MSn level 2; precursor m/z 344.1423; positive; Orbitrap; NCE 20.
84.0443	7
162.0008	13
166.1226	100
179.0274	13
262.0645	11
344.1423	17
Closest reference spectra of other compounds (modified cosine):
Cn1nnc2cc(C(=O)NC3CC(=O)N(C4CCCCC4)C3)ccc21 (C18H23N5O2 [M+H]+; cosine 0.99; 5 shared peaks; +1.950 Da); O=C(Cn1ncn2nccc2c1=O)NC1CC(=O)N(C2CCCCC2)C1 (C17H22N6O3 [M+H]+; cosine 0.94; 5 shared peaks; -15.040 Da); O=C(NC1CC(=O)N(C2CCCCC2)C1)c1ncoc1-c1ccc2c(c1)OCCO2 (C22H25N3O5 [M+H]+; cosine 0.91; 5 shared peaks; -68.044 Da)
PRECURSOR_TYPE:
[M+H]+
Which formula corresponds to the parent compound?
C18H21N3O2S
Assign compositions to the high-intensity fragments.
262.0645 C12H12N3O2S+, 179.0274 C8H7N2OS+, 166.1226 C10H16NO+, 162.0008 C8H4NOS+, 84.0443 C4H6NO+
Tentative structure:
O=C(NC1CC(=O)N(C2CCCCC2)C1)c1cnc2ccsc2c1
So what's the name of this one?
N-(1-cyclohexyl-5-oxopyrrolidin-3-yl)thieno[3,2-b]pyridine-6-carboxamide
